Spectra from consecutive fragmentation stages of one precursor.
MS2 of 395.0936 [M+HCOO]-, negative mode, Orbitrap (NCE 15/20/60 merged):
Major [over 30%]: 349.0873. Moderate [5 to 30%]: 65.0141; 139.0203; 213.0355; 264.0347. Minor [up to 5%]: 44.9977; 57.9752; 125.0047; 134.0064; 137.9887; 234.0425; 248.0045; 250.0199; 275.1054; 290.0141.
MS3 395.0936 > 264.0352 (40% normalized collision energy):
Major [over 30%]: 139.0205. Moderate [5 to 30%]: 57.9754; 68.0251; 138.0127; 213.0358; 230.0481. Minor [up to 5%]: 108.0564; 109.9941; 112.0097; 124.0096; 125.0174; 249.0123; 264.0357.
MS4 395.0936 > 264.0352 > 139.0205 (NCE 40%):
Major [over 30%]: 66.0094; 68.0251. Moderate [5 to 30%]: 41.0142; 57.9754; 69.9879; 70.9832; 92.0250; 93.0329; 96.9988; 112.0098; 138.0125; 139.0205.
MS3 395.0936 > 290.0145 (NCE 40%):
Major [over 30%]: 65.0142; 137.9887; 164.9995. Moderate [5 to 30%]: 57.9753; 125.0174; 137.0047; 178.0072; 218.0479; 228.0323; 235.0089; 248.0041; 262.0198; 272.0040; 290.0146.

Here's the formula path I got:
C17H20ClN4O3S- -(C5H9NO3)-> C12H11ClN3S- -(C7H6Cl)-> C5H5N3S-
C17H20ClN4O3S- -(C4H11NO2)-> C13H9ClN3OS-
{"formula": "C16H19ClN4OS", "class": "Organosulfur compounds > Thioethers > Aryl thioethers", "smiles": "CCCNC(=O)CSc1cc(NCc2ccc(Cl)cc2)ncn1"}
